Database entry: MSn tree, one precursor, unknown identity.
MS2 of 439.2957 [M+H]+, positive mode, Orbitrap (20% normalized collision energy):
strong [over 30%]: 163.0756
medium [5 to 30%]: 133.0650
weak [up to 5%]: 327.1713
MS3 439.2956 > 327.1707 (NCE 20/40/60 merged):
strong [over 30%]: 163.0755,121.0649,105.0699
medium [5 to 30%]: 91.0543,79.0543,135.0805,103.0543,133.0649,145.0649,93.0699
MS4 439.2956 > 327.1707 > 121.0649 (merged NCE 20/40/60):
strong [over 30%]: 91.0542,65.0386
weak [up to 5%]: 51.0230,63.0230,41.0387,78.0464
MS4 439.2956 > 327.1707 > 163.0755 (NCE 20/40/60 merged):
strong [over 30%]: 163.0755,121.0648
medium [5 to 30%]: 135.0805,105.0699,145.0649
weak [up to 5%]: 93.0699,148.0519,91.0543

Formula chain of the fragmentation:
C27H39N2O3+ -(C8H16)-> C19H23N2O3+ -(C11H14N2O2)-> C8H9O+
C27H39N2O3+ -(C8H16)-> C19H23N2O3+ -(C9H12N2O)-> C10H11O2+
FORMULA: C27H38N2O3
NAME: Veledimex
SMILES: CCCC(N(NC(=O)c1cccc(OC)c1CC)C(=O)c1cc(C)cc(C)c1)C(C)(C)C
